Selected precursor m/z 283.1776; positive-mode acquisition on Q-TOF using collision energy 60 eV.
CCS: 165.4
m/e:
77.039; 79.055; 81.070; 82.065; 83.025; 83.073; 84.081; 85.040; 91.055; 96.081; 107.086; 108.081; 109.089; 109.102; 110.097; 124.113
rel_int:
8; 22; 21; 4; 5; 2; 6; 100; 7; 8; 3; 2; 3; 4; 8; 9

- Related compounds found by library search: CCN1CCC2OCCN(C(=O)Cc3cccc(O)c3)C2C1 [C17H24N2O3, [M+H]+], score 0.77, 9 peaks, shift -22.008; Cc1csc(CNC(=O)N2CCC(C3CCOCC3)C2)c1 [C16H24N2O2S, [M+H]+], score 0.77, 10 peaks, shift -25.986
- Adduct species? [M+H]+
- Formula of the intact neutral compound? C13H22N4O3
- PRECURSOR_FORMULA: C13H23N4O3+
- Peak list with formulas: 124.113 C8H14N+, 110.097 C7H12N+, 96.081 C6H10N+, 85.040 C3H5N2O+, 84.081 C5H10N+, 83.025 C3H3N2O+, 81.070 C6H9+, 79.055 C6H7+
- Proposed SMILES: Cc1noc(CNC(=O)NCCCC2CCCCO2)n1
- Identify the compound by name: 3-[(3-methyl-1,2,4-oxadiazol-5-yl)methyl]-1-[3-(oxan-2-yl)propyl]urea
